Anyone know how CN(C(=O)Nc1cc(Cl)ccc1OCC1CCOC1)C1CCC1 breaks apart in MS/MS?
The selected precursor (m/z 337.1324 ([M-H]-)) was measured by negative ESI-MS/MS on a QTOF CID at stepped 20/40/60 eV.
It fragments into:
mass: 337.133 167.986 252.067 132.010 140.998 194.037 153.012 142.006
int: 100 64 16 8 5 5 3 2
ann: [C17H22ClN2O3-] [C7H3ClNO2-] - [C7H2NO2-] - [C10H9ClNO-] [C8H6ClO-] [C6H5ClNO-]
CCS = 184.0
